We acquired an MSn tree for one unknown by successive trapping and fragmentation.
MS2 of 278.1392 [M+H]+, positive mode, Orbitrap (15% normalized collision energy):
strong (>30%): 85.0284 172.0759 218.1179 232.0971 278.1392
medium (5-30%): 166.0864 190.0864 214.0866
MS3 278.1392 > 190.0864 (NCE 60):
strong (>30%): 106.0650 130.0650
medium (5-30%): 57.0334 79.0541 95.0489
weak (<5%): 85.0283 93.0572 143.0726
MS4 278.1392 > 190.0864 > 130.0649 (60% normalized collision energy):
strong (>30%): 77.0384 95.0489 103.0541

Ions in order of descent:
C15H20NO4+ -(C4H8O2)-> C11H12NO2+ -(C2H4O2)-> C9H8N+
Q: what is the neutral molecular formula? C15H19NO4
Structure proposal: CCOC1CC1C(=O)Nc1ccc(CCC(=O)O)cc1
